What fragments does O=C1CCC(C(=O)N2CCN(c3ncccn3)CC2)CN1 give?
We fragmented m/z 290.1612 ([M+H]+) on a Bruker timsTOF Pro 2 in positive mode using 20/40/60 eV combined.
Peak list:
79.030	3 "C4H3N2+"
80.051	2 "C5H6N+"
95.061	3 "C5H7N2+"
98.061	8 "C5H8NO+"
122.072	41 "C6H8N3+"
148.088	17 "C8H10N3+"
149.085	5 "C7H9N4+"
163.099	4 "C8H11N4+"
165.114	40 "C8H13N4+"
177.115	4 "C9H13N4+"
233.140	6 "C12H17N4O+"
261.136	28 "C13H17N4O2+"
273.136	5 "C14H17N4O2+"
290.162	100 "C14H20N5O2+"
